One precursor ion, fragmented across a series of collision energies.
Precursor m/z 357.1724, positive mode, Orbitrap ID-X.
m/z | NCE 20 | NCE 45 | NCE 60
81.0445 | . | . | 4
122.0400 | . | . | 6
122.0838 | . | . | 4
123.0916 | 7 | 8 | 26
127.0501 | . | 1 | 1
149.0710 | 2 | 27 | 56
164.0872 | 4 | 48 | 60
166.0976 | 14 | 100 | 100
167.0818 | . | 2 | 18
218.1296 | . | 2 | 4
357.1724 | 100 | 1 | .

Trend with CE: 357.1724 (C19H22FN4O2+) dominant early, 166.0976 (C8H12N3O+) dominant late.
ADDUCT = [M+H]+
FRAGMENTS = 166.0976 C8H12N3O+, 164.0872 C10H11FN+, 149.0710 C8H9N2O+, 123.0916 C7H11N2+
FORMULA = C19H21FN4O2
SMILES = O=C(NC1CCCN(c2ccccc2F)C1=O)c1cnc2n1CCCC2
